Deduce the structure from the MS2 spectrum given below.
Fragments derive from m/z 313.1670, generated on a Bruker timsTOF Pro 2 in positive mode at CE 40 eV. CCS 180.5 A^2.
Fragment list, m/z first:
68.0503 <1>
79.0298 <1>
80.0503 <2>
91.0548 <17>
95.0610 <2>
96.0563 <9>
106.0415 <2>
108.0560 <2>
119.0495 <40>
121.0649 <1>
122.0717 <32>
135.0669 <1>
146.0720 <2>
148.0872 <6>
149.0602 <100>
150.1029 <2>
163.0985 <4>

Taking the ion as [M+H]+, the neutral mass is 313.1670 - 1.0073 = 312.1597 Da.
Candidate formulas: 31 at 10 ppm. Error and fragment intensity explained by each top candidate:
C14H21FN4O3 -0.1 ppm, 100%
C10H20N10S +1.3 ppm, 100%
C17H20N4O2 +3.5 ppm, 100%
C12H21ClN8 +6.3 ppm, 100%
The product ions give C17H20N4O2 and C10H20N10S the same support; formula: C17H20N4O2 (+3.5 ppm, RDBE 10).
Going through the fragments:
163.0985 C8H11N4+, loss of C9H10O2
149.0602 C9H9O2+, loss of C8H12N4
148.0872 C8H10N3+, loss of C9H11NO2
122.0717 C6H8N3+, loss of C11H13NO2
119.0495 C8H7O+, loss of C9H14N4O
96.0563 C4H6N3+, loss of C13H15NO2
91.0548 C7H7+, loss of C10H14N4O2; benzyl/tropylium
Candidate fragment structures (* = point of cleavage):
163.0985 *N1CCN(c2ncccn2)CC1
149.0602 *Cc1cccc(C(=O)OC)c1
148.0872 *CCN(CC*)c1ncccn1
119.0495 *Cc1cccc(C(*)=O)c1
Structure: COC(=O)c1cccc(CN2CCN(c3ncccn3)CC2)c1 (C17H20N4O2).
